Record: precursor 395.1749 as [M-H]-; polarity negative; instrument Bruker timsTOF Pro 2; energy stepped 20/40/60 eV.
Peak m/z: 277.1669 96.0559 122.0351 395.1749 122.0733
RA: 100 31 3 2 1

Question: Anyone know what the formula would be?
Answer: C18H28N4O4S
Question: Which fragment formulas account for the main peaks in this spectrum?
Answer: 277.1669 C14H21N4O2-; 122.0351 C5H4N3O-; 96.0559 C4H6N3-
Question: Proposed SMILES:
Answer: Cc1cc(NC(=O)CN2CCOCC3(CCC3)C2)n(C2CCS(=O)(=O)C2)n1
